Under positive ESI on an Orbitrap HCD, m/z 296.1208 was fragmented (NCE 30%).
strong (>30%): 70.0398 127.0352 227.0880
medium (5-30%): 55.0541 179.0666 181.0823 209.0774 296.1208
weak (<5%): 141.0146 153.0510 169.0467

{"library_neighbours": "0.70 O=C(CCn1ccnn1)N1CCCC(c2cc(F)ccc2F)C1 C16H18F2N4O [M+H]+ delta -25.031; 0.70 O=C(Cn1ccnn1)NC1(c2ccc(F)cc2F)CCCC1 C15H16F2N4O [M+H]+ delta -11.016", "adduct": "[M+H]+", "formula": "C14H15F2N3O2", "precursor_ion": "C14H16F2N3O2+", "rdbe": "8", "groups": "alcohol, benzene ring, aryl fluoride", "smiles": "OCC1COC(Cn2cncn2)(c2ccc(F)cc2F)C1"}
